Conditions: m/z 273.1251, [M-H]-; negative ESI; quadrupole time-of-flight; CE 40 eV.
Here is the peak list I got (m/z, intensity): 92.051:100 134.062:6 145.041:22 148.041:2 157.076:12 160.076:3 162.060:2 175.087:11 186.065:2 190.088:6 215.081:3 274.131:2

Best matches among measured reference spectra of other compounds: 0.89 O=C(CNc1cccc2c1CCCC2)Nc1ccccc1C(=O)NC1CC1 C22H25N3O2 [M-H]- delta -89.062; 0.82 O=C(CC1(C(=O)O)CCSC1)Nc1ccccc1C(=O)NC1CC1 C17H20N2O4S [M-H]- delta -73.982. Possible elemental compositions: C15H18N2O3 (+2.3 ppm), C13H20F2N2S (+3.1 ppm), C13H23O4P (-3.7 ppm), C10H19ClN6O (+5.4 ppm), C9H20F2N2O5 (-6.0 ppm); 19 CHNOPSFCl formulas within 10 ppm. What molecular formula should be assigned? C15H18N2O3. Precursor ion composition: C15H17N2O3-. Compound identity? N-[2-(cyclopropylcarbamoyl)phenyl]oxolane-2-carboxamide. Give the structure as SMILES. O=C(NC1CC1)c1ccccc1NC(=O)C1CCCO1.
